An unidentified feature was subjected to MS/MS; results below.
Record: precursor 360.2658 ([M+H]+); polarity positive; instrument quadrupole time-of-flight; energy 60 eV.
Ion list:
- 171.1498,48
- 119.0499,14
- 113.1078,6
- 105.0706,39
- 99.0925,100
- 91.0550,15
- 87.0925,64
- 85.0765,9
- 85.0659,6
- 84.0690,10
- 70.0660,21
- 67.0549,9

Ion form [M+H]+; neutral M computed as 360.2658 - 1.0073 = 359.2585.
14 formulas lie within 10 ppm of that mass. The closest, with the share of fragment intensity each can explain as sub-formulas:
C14H33N9S +1.6 ppm, 94%
C21H33N3O2 +3.5 ppm, 100%
C16H34ClN7 +5.9 ppm, 82%
C16H31F2N7 -6.6 ppm, 94%
C14H30FN9O +7.8 ppm, 96%
Best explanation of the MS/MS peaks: C21H33N3O2 (+3.5 ppm, RDBE 7).
Which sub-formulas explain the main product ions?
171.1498 C9H19N2O+, loss of C12H15NO
105.0706 C8H9+, loss of C13H25N3O2
99.0925 C5H11N2+, loss of C16H23NO2
91.0550 C7H7+, loss of C14H27N3O2
87.0925 C4H11N2+, loss of C17H23NO2
85.0765 C4H9N2+, loss of C17H25NO2
84.0690 C4H8N2+, loss of C17H26NO2
70.0660 C4H8N+, loss of C17H26N2O2
67.0549 C5H7+, loss of C16H27N3O2
Correct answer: Cc1ccccc1C(C)(C)CNC(=O)N1CCN(C2CCOCC2)CC1 with formula C21H33N3O2
